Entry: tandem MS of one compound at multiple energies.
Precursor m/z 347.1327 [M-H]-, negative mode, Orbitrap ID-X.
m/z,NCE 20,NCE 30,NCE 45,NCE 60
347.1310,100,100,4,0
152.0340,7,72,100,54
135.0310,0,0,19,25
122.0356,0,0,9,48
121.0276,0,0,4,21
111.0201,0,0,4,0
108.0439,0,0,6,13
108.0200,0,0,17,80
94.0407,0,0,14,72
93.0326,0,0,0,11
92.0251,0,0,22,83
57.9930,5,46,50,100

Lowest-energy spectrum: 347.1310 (C17H17F2N4O2-) on top. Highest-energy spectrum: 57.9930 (CNO2-) on top.
1. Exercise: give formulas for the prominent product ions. 152.0340 C5H4N4O2-; 135.0310 C5H3N4O-; 122.0356 C5H4N3O-; 121.0276 C5H3N3O-; 108.0439 C4H4N4-; 108.0200 C4H2N3O-; 94.0407 C4H4N3-; 93.0326 C4H3N3-
2. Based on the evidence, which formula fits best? C17H18F2N4O2
3. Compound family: Organoheterocyclic compounds > Diazines > Pyrimidines and pyrimidine derivatives
4. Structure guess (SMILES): O=C(NO)c1cnc(NC2(c3ccccc3)CCC(F)(F)CC2)nc1
